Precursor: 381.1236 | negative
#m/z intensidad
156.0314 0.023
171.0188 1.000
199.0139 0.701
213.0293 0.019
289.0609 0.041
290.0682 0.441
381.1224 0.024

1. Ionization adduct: [M-H]-
2. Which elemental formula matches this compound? C24H18N2O3
3. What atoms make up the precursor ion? C24H17N2O3-
4. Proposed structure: N#Cc1c[nH]c2cc(OCc3ccccc3)c(OCc3ccccc3)cc2c1=O
5. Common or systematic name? 6,7-bis(benzyloxy)-4-oxo-1,4-dihydroquinoline-3-carbonitrile
6. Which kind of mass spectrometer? Orbitrap ID-X
7. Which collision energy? merged NCE 20/30/60
